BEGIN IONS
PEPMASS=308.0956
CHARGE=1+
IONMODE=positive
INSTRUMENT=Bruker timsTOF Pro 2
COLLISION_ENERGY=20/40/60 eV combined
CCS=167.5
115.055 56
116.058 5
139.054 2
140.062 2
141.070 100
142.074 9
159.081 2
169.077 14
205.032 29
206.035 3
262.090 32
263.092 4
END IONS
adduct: [M+H]+
candidate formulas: C15H17NO4S (+1.6 ppm), C17H19Cl2N (-3.7 ppm), C12H15F2NO6 (+5.1 ppm); 47 CHNOPSFCl formulas within 10 ppm
formula: C15H17NO4S
fragments: 262.090 C14H16NO2S+; 205.032 C11H9O2S+; 141.070 C11H9+
rdbe: 8
smiles: Cc1ccc2cc(S(=O)(=O)N(C)C(C)C(=O)O)ccc2c1
